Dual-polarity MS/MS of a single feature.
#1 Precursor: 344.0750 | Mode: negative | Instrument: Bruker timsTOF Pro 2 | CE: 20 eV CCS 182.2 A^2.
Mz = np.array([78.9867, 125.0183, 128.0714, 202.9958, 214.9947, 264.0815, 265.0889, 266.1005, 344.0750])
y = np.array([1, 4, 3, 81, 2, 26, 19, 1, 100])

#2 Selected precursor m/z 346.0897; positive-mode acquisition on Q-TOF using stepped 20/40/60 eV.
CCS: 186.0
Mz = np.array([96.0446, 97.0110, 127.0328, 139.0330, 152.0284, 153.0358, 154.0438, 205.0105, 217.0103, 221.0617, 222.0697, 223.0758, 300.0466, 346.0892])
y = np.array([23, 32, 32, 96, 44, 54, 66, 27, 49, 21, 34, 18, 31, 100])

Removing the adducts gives 345.0823 from 344.0750 as [M-H]-, 345.0824 from 346.0897 as [M+H]+.
Question: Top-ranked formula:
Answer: C13H19N3O4S2
Question: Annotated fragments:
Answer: from the [M+H]+ precursor, 222.0697 C10H12N3OS+, 217.0103 C7H9N2O2S2+, 154.0438 C6H8N3S+, 152.0284 C6H6N3S+, 139.0330 C6H7N2S+
Question: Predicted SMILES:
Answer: CCOC1CC1C(=O)N1CCc2nc(NS(C)(=O)=O)sc2C1
